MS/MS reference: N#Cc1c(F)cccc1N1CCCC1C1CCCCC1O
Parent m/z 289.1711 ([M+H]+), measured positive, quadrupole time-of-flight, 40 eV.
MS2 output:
mzs = np.array([79.055, 91.055, 93.070, 107.086, 122.041, 147.036, 149.052, 162.069, 163.067, 172.057, 174.072, 175.069, 186.072, 189.083, 203.099, 271.161])
intensities = np.array([0.040, 0.047, 0.072, 0.041, 0.073, 0.255, 0.648, 0.074, 0.079, 0.531, 0.062, 0.101, 0.056, 1.000, 0.221, 0.091])
ion = ["", "C7H7+", "C7H9+", "", "C7H5FN+", "C8H4FN2+", "C8H6FN2+", "", "C9H8FN2+", "C11H7FN+", "C11H9FN+", "C10H8FN2+", "C12H9FN+", "C11H10FN2+", "C12H12FN2+", "C17H20FN2+"]
